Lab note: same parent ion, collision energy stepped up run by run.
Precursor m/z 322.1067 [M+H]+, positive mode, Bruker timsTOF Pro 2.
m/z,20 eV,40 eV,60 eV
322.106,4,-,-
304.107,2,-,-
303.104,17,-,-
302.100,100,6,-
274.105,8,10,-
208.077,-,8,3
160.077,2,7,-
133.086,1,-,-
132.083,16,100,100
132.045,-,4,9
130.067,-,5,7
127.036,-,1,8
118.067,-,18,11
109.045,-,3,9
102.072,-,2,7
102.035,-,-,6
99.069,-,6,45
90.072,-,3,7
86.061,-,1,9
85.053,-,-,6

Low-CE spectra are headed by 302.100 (C14H15F3NO3+); high-CE spectra are headed by 132.083 (C6H11FNO+).
Fragment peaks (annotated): 302.100 C14H15F3NO3+; 132.083 C6H11FNO+; 118.067 C5H9FNO+; 99.069 C5H9NO+
Empirical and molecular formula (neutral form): C14H15F4NO3
Structural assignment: O=C(COc1ccccc1C(F)(F)F)N1CCOC(CF)C1
